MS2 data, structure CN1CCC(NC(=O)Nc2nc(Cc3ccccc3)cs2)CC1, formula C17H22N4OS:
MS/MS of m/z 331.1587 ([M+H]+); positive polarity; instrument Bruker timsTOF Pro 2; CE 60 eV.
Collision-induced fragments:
70.0659[5] "C4H8N+"
70.9959[14]
86.0062[4] "C3H4NS+"
91.0552[14] "C7H7+"
96.0815[5] "C6H10N+"
98.0973[45] "C6H12N+"
111.9855[5] "C4H2NOS+"
113.0174[56] "C4H5N2S+"
113.0718[3] "C5H9N2O+"
115.1235[4] "C6H15N2+"
138.9966[100] "C5H3N2OS+"
141.1033[100] "C7H13N2O+"
191.0654[4] "C10H11N2S+"
